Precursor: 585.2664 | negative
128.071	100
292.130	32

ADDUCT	[2M-H]-
FORMULA	C14H19N3O4
PRECURSOR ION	C28H37N6O8-
RDBE	7
SMILES	COc1ccc(NC(=O)N2CCC(C)(C(=O)O)C2)c(C)n1
INSTRUMENT	Bruker timsTOF Pro 2
COLLISION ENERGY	stepped 20/40/60 eV
CCS	238.6
